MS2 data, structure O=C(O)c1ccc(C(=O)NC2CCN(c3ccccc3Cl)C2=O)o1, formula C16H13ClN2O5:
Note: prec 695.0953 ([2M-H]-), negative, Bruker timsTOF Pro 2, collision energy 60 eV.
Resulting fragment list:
     peak_mz      rel_int
    303.0536          100
    235.0278           63
    136.0414            7
    126.0110           11
    120.0462           20
     94.0302            6
